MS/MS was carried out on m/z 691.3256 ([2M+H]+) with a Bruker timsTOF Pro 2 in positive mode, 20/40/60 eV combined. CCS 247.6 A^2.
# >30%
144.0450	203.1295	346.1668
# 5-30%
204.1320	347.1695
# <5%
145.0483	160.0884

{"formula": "C20H19N5O", "fragments": "346.1668 C20H20N5O+; 203.1295 C11H15N4+; 144.0450 C9H6NO+", "smiles": "N#Cc1cccnc1N1CCCN(C(=O)c2c[nH]c3ccccc23)CC1", "name": "2-[4-(1H-indole-3-carbonyl)-1,4-diazepan-1-yl]pyridine-3-carbonitrile"}
